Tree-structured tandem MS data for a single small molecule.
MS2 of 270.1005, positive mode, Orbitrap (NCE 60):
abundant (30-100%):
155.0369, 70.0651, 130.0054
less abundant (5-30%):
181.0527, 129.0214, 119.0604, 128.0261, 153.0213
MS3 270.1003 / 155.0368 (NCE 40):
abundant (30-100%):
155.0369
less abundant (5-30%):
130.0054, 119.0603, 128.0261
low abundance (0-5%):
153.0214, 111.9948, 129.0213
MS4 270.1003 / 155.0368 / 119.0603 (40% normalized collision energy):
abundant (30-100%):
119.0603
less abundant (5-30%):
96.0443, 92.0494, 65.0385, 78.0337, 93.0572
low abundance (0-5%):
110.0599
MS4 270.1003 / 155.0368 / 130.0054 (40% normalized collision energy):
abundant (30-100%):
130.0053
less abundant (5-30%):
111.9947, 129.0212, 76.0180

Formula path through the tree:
C12H17ClN3O2+, minus C5H9NO2 gives C7H8ClN2+, minus ClH gives C7H7N2+
Question: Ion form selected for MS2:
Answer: [M+H]+
Question: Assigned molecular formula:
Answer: C12H16ClN3O2
Question: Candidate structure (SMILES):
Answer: CC(C(=O)O)N1CCN(c2ccc(Cl)cn2)CC1
